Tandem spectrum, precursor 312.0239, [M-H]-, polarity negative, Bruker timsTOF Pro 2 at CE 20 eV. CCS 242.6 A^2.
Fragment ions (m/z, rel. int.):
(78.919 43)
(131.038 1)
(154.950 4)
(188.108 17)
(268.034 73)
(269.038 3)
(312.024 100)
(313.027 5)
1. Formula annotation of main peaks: 268.034 C12H15BrNO-; 188.108 C12H14NO-; 78.919 Br-
2. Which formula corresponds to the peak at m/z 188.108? C12H14NO-
3. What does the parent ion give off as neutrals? CO2 (carbon dioxide) to 268.034
4. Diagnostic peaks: 78.919 = bromide
5. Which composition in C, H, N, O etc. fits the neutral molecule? C13H16BrNO3
6. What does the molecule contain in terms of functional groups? carboxylic acid; amide; benzene ring; aryl bromide
7. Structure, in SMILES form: CC(C)CC(NC(=O)c1cccc(Br)c1)C(=O)O
8. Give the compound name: (2R)-2-[(3-bromophenyl)formamido]-4-methylpentanoic acid
